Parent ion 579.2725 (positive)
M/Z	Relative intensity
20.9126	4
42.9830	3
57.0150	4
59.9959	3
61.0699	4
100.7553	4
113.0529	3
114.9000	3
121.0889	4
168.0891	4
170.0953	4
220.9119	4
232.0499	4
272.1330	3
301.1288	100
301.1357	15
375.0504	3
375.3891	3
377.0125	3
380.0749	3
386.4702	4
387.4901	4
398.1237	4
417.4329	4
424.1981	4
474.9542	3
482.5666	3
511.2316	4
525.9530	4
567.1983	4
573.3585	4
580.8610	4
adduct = [2M+Na]+
formula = C18H18N2O
precursor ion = C36H36N4NaO2+
smiles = Cc1cc(C)cc(N(C)C(=O)c2c[nH]c3ccccc23)c1
name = N-(3,5-dimethylphenyl)-N-methyl-1H-indole-3-carboxamide
instrument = Bruker timsTOF Pro 2
collision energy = 60 eV
ccs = 246.1
